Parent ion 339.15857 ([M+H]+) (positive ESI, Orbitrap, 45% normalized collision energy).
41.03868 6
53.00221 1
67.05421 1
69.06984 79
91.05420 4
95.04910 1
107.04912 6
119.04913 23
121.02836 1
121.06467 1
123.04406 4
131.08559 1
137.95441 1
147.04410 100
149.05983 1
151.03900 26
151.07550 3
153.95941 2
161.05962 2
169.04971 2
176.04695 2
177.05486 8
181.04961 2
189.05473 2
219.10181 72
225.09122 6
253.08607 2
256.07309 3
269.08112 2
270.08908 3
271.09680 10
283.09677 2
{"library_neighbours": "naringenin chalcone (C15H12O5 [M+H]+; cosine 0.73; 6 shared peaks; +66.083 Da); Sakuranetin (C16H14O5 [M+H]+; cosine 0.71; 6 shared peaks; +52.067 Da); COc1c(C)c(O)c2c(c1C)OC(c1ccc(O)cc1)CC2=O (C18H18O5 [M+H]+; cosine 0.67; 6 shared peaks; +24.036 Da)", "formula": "C21H22O4", "fragments": "219.10181 C13H15O3+, 147.04410 C9H7O2+, 69.06984 C5H9+", "diagnostic_ions": "107.04912 = hydroxybenzyl, 91.05420 = benzyl/tropylium, 69.06984 = prenyl cation", "class": "Flavans", "smiles": "COc1cc2c(cc1CC=C(C)C)C(=O)CC(c1ccc(O)cc1)O2", "name": "Bavachinin", "main_genus": "Cullen"}
